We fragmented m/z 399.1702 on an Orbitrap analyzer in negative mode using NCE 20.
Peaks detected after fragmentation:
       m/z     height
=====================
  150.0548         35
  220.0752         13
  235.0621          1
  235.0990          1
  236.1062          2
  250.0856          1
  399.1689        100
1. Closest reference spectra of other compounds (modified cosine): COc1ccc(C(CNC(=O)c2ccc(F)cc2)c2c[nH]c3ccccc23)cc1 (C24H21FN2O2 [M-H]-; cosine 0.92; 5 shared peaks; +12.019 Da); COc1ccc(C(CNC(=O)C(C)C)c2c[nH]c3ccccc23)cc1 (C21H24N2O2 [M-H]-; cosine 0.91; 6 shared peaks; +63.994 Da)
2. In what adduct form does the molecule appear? [M-H]-
3. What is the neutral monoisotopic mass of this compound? 400.1787
4. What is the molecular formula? C25H24N2O3
5. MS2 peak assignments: 220.0752 C15H10NO-, 150.0548 C8H8NO2-
6. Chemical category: Indoles and derivatives
7. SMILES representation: c1cccc2c(C(CNC(=O)c3cccc(OC)c3)c3ccc(OC)cc3)c[nH]c12
8. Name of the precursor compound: N-[2-(1H-indol-3-yl)-2-(4-methoxyphenyl)ethyl]-3-methoxybenzamide
